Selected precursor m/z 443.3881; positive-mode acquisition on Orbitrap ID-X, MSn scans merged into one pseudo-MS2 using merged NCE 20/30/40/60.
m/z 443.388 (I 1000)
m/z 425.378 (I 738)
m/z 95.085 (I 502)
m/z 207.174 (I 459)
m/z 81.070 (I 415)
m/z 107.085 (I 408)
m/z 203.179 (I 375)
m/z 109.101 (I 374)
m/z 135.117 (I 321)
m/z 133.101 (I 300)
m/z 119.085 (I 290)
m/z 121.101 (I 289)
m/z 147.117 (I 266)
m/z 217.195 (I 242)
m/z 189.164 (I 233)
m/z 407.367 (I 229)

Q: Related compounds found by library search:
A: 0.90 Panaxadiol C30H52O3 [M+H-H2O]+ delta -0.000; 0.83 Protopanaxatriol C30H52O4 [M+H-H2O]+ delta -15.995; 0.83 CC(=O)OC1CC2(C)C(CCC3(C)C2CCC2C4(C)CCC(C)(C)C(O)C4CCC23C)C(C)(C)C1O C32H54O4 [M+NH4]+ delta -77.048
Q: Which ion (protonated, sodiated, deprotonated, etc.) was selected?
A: [M+H-H2O]+
Q: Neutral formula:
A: C30H52O3
Q: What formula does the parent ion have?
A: C30H51O2+
Q: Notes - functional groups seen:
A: alcohol; steroid-type tetracycle; prenyl
Q: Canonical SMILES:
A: CC(C)=CCCC(C)(O)C1CCC2(C)C1C(O)CC1C3(C)CCC(O)C(C)(C)C3CCC12C
Q: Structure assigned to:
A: Protopanaxadiol
